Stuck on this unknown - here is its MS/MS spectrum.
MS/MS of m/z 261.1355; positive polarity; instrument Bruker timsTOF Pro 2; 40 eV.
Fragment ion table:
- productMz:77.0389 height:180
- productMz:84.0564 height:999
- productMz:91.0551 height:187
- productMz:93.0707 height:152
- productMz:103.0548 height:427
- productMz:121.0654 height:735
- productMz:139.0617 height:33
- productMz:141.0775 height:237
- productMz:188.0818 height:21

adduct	[M+H]+
precursor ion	C13H17N4O2+
fragments	141.0775 C5H9N4O+, 121.0654 C8H9O+, 103.0548 C8H7+, 91.0551 C7H7+, 84.0564 C3H6N3+
diagnostic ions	91.0551 = benzyl/tropylium, 77.0389 = phenyl
formula	C13H16N4O2
rdbe	8
groups	amide; phenol; benzene ring
smiles	C(C)(c1cccc(O)c1)N(C)C(=O)c1cnnn1C
